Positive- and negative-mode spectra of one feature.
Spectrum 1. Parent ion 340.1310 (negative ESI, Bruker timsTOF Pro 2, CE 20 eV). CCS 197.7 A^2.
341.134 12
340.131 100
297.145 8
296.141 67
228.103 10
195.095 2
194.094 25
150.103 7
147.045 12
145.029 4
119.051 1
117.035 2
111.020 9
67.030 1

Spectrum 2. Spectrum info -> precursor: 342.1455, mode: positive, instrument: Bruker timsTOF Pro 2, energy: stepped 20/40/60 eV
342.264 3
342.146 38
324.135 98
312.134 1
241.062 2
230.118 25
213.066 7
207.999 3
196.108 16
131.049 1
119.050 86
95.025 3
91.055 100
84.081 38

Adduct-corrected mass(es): 341.1383 from 340.1310 as [M-H]-; 341.1382 from 342.1455 as [M+H]+.
- Give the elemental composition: C18H19N3O4
- What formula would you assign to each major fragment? from the [M+H]+ precursor, 324.135 C18H18N3O3+; 230.118 C14H16NO2+; 119.050 C8H7O+; 91.055 C7H7+; 84.081 C5H10N+
- Connectivity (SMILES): O=C(O)c1cnn(C2CCN(C(=O)C3COc4ccccc43)CC2)c1
